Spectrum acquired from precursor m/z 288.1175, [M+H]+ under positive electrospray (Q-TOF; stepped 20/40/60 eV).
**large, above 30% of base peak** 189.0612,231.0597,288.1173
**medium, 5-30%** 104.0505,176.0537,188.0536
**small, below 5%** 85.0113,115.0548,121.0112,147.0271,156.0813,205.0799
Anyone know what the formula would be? C15H17N3OS. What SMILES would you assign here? Cc1nc(-c2ccccc2)sc1CNC(=O)NC1CC1.
